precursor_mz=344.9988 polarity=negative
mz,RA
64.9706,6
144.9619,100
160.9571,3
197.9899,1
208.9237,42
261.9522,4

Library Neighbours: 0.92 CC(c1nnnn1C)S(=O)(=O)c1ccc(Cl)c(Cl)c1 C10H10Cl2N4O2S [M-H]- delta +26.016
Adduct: [M-H]-
Neutral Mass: 346.0058
Candidate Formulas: C12H12Cl2N4O2S (+0.8 ppm), C12H11ClF4O3S (+2.1 ppm), C16H8F2N2OS2 (+4.2 ppm); 141 CHNOPSFCl formulas within 10 ppm
Formula: C12H12Cl2N4O2S
Fragments: 208.9237 C6H3Cl2O2S-, 144.9619 C6H3Cl2-, 64.9706 HO2S-
Smiles: CC(c1nnnn1C1CC1)S(=O)(=O)c1ccc(Cl)c(Cl)c1
Instrument: Bruker timsTOF Pro 2
Collision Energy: 40 eV
Ccs: 171.9
